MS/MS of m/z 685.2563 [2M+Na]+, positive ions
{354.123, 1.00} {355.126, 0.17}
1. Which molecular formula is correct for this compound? C17H18FN3O3
2. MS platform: Bruker timsTOF Pro 2
3. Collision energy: stepped 20/40/60 eV
4. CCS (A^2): 248.1
